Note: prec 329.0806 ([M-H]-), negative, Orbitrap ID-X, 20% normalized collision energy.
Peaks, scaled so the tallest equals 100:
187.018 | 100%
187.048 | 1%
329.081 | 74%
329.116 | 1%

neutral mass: 330.0886
candidate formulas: C15H23O2PS2 (+0.5 ppm), C13H18N2O6S (-2.1 ppm), C13H21ClF2O3S (+3.3 ppm); 43 CHNOPSFCl formulas within 5 ppm
formula: C13H18N2O6S
smiles: COc1cncc(S(=O)(=O)NCC2(C(=O)O)CCOCC2)c1
